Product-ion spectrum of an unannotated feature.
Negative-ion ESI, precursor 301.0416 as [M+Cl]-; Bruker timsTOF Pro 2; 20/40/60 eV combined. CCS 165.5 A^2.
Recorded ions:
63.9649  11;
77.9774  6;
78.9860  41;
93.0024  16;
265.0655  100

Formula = C12H14N2O3S
Groups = amide; sulfone; nitrile; benzene ring
Smiles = C(C(C)NC(=O)c1ccc(C#N)cc1)S(C)(=O)=O
